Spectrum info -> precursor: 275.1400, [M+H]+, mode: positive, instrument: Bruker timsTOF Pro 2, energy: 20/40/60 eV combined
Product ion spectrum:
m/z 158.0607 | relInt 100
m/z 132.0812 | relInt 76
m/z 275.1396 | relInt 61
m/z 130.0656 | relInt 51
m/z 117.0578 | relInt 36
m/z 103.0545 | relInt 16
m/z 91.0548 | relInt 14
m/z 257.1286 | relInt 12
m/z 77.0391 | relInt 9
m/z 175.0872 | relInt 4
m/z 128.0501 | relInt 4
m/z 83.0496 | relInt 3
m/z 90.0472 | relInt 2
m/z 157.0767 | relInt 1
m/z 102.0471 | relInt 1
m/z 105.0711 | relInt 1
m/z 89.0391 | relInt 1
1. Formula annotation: C15H18N2O3
2. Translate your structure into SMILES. Cn1ccc2c(C(=O)NC3CC(O)C(O)C3)cccc21
